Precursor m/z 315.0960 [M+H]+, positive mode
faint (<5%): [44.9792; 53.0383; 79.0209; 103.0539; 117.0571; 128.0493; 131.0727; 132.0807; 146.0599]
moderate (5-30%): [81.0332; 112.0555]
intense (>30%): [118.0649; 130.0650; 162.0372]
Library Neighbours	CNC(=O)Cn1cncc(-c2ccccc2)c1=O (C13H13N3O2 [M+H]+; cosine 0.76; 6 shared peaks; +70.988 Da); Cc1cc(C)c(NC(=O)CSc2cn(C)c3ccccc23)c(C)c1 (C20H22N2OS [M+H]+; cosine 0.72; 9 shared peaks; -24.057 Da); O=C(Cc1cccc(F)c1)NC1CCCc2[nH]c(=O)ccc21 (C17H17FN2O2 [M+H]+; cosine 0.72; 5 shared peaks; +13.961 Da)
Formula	C17H15FN2OS
Precursor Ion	C17H16FN2OS+
Fragments	162.0372 C9H8NS+, 130.0650 C9H8N+, 118.0649 C8H8N+
Groups	amide, thioether, benzene ring, indole, aryl fluoride
Smiles	Cc1[nH]c2ccccc2c1SCC(=O)Nc1ccc(F)cc1
Instrument	Orbitrap ID-X
Collision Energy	NCE 60%
